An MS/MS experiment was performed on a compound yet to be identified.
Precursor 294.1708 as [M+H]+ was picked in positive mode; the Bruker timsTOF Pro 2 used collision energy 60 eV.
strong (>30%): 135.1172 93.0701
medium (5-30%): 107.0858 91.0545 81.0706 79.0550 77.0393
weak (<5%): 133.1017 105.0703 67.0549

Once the [M+H]+ adduct is accounted for, M = 294.1708 - 1.0073 = 293.1635 Da.
15 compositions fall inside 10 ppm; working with C16H23NO4 (+2.8 ppm; RDBE 6).
Interpreting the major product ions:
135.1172 C10H15+, loss of C6H9NO4
107.0858 C8H11+, loss of C8H13NO4
93.0701 C7H9+, loss of C9H15NO4
81.0706 C6H9+, loss of C10H15NO4
79.0550 C6H7+, loss of C10H17NO4
Portions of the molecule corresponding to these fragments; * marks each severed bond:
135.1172 *C12CC3CC(CC(C3)C1)C2
Identification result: (2S,4R)-1-(adamantane-1-carbonyl)-4-hydroxypyrrolidine-2-carboxylic acid (C16H23NO4) with SMILES O=C(O)C1CC(O)CN1C(=O)C12CC3CC(CC(C3)C1)C2.
